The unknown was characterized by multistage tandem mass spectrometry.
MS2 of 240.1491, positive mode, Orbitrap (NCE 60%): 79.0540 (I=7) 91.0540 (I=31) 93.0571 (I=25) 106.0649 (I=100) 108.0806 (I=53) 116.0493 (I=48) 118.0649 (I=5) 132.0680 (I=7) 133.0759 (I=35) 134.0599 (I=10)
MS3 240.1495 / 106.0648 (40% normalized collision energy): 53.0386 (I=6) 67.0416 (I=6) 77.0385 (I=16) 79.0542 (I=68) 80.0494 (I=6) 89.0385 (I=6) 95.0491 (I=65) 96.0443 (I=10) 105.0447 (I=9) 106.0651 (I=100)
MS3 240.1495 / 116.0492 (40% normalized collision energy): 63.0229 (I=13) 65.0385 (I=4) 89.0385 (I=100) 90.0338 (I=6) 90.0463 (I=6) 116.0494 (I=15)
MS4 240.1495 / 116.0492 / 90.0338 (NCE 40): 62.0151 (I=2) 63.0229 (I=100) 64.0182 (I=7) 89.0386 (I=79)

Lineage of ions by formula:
C15H18N3+, minus C8H10N2 gives C7H8N+
C15H18N3+, minus C7H12N2 gives C8H6N+, minus C2H2 gives C6H4N+
In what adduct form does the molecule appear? [M+H]+
Elemental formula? C15H17N3
Report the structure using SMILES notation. Cc1ccccc1N=C(N)Nc1ccccc1C
Compound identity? 1,3-Di-o-tolylguanidine
